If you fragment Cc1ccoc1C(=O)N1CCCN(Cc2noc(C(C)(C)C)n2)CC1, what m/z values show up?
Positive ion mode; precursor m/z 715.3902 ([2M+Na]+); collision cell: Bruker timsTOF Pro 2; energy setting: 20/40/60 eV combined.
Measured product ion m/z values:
369.190,100 C18H26N4NaO3+ / 221.129,74 C12H17N2O2+ / 178.087,42 C10H12NO2+ / 166.087,6 C9H12NO2+
Collision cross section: 256.9
